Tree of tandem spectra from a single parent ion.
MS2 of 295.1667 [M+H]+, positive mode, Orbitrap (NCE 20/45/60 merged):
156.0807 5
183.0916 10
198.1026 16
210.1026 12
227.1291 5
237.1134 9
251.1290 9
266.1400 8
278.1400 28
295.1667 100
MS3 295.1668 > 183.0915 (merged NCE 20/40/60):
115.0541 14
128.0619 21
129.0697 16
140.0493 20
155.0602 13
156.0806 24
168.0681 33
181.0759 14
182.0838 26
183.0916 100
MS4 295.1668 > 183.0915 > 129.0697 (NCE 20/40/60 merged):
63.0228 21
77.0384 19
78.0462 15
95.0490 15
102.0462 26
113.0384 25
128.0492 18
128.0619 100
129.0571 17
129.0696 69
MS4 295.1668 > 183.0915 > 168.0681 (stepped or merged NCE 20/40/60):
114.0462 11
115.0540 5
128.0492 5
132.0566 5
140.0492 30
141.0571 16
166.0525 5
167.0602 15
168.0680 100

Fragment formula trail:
C16H19N6+ -(C4H8N4)-> C12H11N2+ -(C2H2N2)-> C10H9+
C16H19N6+ -(C4H8N4)-> C12H11N2+ -(CH3)-> C11H8N2+
Q: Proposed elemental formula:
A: C16H18N6
Q: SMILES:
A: Cc1cc(-c2ccnc(Nc3cnn(C)c3)n2)ccc1CN
